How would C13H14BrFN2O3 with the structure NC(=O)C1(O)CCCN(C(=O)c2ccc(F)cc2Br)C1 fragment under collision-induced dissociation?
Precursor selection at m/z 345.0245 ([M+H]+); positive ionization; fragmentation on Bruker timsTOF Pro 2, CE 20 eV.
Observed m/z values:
84.0810 3 C5H10N+
127.0862 14 C6H11N2O+
137.0819 2
200.9351 100 C7H3BrFO+
300.0029 66 C12H12BrFNO2+
301.0218 2
345.0241 91 C13H15BrFN2O3+
Collision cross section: 161.2
